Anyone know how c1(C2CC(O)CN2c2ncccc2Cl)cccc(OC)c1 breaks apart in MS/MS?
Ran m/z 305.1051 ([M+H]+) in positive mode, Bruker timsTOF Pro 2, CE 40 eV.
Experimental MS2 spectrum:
# Tall, above 30% of base peak
144.058 / 153.022 [C7H6ClN2+] / 171.032 [C7H8ClN2O+]
# Medium, 5-30%
111.995 [C5H3ClN+] / 114.011 [C5H5ClN+] / 116.062 [C9H8+] / 127.055 [C10H7+] / 128.014 / 129.022 [C5H6ClN2+] / 141.022 [C6H6ClN2+] / 142.029 [C9H4NO+] / 159.081 [C11H11O+]
# Short, below 5%
93.046 [C5H5N2+] / 115.055 [C9H7+] / 118.053 [C7H6N2+] / 129.071 [C10H9+] / 166.030 / 179.038 [C9H8ClN2+]
